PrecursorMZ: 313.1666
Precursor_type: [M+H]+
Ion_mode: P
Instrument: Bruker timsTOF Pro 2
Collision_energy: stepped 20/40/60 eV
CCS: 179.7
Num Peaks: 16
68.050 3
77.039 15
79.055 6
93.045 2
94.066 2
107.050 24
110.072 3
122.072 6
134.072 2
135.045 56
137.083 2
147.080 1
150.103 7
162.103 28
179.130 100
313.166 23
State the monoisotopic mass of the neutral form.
312.1586
What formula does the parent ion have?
C17H21N4O2+
What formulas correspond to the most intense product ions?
179.130 C9H15N4+; 162.103 C9H12N3+; 135.045 C8H7O2+; 107.050 C7H7O+; 77.039 C6H5+
Fragment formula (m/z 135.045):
C8H7O2+
The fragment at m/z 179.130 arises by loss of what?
C8H6O2
Characteristic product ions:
77.039 = phenyl
So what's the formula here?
C17H20N4O2
Rings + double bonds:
10
Annotated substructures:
amide, phenol, benzene ring
Compound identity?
N-[(4,5-dicyclopropyl-4H-1,2,4-triazol-3-yl)methyl]-4-hydroxy-2-methylbenzamide
Please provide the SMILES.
Cc1cc(O)ccc1C(=O)NCc1nnc(C2CC2)n1C1CC1
